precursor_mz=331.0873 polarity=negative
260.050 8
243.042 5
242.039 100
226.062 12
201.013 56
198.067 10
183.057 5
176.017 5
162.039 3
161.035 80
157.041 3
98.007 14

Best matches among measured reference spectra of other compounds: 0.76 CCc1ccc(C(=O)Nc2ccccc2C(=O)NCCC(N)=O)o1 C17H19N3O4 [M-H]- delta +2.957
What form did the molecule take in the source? [M-H]-
So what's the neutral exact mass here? 332.0943
Candidate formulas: C15H16N4O3S (+0.8 ppm), C16H17N2O4P (+6.0 ppm), C15H19ClF2N2S (+6.1 ppm), C11H16N4O8 (-6.7 ppm); 78 CHNOPSFCl formulas within 10 ppm
What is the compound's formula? C15H16N4O3S
Fragment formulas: 242.039 C12H8N3OS-; 201.013 C10H5N2OS-; 161.035 C8H5N2O2-
Canonical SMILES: Cc1nc(C(=O)Nc2ccccc2C(=O)NCCC(N)=O)cs1
MS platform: Bruker timsTOF Pro 2
Which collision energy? 40 eV
CCS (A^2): 175.1
